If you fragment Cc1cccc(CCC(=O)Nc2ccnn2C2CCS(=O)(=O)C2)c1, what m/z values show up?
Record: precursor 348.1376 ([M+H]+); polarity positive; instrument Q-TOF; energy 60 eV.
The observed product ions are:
77.039 14
79.055 8
84.056 67
91.055 33
93.071 3
103.055 18
105.070 100
115.054 4
117.070 21
119.017 49
119.086 63
129.070 7
Collision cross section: 175.9
